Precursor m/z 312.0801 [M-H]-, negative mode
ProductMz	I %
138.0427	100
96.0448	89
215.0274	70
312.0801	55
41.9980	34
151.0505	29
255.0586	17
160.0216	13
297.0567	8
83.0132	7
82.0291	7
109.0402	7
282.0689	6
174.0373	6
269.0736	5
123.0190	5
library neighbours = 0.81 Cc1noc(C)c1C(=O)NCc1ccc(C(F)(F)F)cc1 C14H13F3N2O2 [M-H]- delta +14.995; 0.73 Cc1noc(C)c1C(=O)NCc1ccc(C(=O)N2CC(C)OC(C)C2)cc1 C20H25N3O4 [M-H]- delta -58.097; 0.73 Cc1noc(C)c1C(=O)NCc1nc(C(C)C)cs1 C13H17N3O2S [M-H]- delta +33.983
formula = C16H15N3O2S
fragments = 215.0274 C11H7N2OS-, 151.0505 C7H7N2O2-, 138.0427 C6H6N2O2-, 96.0448 C5H6NO-, 41.9980 CNO-
groups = amide; pyridine; thiophene
smiles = Cc1noc(C)c1C(=O)NCc1ccnc(-c2cccs2)c1
instrument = Orbitrap ID-X
collision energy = 30% (normalized)
